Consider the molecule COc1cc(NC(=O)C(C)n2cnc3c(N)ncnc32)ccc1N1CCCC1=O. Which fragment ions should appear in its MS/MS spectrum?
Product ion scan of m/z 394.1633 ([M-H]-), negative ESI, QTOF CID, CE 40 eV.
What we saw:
107.0361 5
134.0471 100 C5H4N5-
217.0622 9 C11H9N2O3-
